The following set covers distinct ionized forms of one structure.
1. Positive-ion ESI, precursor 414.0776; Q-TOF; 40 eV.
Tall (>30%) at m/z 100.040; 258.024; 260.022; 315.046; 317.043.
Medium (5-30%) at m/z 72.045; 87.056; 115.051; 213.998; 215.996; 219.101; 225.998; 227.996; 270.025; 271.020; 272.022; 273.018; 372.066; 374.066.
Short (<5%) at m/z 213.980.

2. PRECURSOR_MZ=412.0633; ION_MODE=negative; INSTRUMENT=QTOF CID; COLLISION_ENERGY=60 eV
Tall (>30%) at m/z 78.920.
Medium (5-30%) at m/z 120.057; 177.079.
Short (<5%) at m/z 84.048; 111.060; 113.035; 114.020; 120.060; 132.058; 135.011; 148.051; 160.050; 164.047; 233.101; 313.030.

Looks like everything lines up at 413.0703 from 414.0776 as [M+H]+; 413.0706 from 412.0633 as [M-H]- neutral.
From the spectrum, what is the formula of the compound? C15H20BrN5O4. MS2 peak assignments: from the [M+H]+ precursor, 315.046 C11H16BrN4O2+, 258.024 C9H13BrN3O+, 225.998 C8H9BrN3+, 213.998 C7H9BrN3+, 100.040 C4H6NO2+. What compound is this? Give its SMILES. CC(=O)NCC(=O)NCC(=O)Nc1cnc(N2CCOCC2)c(Br)c1.
